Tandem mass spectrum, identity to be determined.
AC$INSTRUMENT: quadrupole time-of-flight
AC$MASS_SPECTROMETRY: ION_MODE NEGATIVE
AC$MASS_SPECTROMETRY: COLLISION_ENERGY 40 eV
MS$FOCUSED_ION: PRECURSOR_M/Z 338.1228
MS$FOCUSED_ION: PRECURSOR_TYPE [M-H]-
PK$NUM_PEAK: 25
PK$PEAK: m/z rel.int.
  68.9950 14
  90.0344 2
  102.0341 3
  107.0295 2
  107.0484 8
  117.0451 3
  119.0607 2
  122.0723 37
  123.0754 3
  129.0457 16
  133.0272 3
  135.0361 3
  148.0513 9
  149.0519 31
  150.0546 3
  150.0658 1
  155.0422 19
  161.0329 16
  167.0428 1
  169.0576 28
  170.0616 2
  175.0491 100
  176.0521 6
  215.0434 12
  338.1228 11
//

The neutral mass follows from [M-H]- as 338.1228 + 1.0073 = 339.1301 Da.
Candidates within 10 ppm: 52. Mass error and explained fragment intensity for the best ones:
C15H16F3N5O -1.8 ppm, 100%
C11H18N9O2P -6.0 ppm, 95%
C13H18FN7OS +6.8 ppm, 95%
C15H16F3N5O explains m/z 68.9950 as CF3-, a fragment for which C11H18N9O2P has no subformula.
Fragment-based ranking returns C15H16F3N5O; error = -1.8 ppm, RDBE = 9.
With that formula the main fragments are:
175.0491 C7H6F3N2-, loss of C8H9N3O
169.0576 C8H7F2N2-, loss of C7H8FN3O
161.0329 C6H4F3N2-, loss of C9H11N3O
155.0422 C7H5F2N2-, loss of C8H10FN3O
149.0519 C8H6FN2-, loss of C7H9F2N3O
129.0457 C8H5N2-, loss of C7H10F3N3O
122.0723 C6H8N3-, loss of C9H7F3N2O
The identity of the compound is CCc1ncc(NC(=O)Cn2nc(C(F)(F)F)c3c2CCC3)cn1, formula C15H16F3N5O.
